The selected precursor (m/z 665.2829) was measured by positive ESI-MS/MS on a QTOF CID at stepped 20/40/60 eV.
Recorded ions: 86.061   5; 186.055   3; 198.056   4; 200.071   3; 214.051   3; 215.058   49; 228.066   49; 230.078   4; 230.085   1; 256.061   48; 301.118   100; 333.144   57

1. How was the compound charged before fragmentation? [2M+H]+
2. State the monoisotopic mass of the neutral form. 332.1372
3. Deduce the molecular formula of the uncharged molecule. C17H20N2O5
4. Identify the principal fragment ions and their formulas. 333.144 C17H21N2O5+, 301.118 C16H17N2O4+, 256.061 C14H10NO4+, 228.066 C13H10NO3+, 198.056 C12H8NO2+, 186.055 C11H8NO2+, 86.061 C4H8NO+
5. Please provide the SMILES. CCNC(=O)COc1cccc(NC(=O)c2ccc(COC)o2)c1
